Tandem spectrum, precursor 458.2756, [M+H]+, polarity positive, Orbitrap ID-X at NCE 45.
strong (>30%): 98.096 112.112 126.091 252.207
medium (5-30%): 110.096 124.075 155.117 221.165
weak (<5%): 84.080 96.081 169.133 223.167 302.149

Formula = C24H35N5O4
Smiles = CCN1CCCC1CNC(=O)C1CCN(Cc2nc(-c3ccc(OC)c(OC)c3)no2)CC1
